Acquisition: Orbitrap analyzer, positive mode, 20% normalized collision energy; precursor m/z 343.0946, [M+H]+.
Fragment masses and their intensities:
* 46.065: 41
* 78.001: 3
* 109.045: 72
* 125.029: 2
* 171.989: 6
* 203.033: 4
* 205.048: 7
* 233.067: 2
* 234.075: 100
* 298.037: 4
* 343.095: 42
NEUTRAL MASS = 342.0872
PRECURSOR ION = C15H20FN2O2S2+
FRAGMENTS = 171.989 C6H6NOS2+, 109.045 C7H6F+, 46.065 C2H8N+
DIAGNOSTIC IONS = 109.045 = fluorobenzyl
FORMULA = C15H19FN2O2S2
RDBE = 7
GROUPS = tertiary amine, sulfonamide, benzene ring, thiophene, aryl fluoride
SMILES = CN(C)C(CNS(=O)(=O)Cc1ccc(F)cc1)c1ccsc1
